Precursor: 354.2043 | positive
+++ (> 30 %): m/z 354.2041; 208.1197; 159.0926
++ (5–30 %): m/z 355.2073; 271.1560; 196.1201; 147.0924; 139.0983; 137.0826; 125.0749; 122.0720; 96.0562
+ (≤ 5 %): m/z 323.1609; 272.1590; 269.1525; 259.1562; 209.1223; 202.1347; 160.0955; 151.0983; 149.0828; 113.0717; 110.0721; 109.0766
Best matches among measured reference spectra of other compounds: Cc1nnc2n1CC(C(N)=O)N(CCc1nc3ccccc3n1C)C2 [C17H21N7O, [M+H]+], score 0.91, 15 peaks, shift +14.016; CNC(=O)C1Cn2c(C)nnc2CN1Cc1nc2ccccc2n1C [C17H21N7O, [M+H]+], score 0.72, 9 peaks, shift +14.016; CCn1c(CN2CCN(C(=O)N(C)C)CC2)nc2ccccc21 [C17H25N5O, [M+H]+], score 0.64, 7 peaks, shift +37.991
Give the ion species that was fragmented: [M+H]+
Formula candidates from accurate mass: C18H23N7O (+1.7 ppm), C20H29F2NS (-5.2 ppm), C19H28FNO4 (-9.1 ppm); 36 CHNOPSFCl formulas within 10 ppm
Formula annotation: C18H23N7O
What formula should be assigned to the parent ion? C18H24N7O+
Key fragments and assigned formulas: 208.1197 C9H14N5O+; 159.0926 C10H11N2+; 137.0826 C6H9N4+
Structure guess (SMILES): CNC(=O)C1Cn2c(C)nnc2CN1CCc1nc2ccccc2n1C
MS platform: Bruker timsTOF Pro 2
Collision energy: 20/40/60 eV combined
Collision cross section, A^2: 186.1
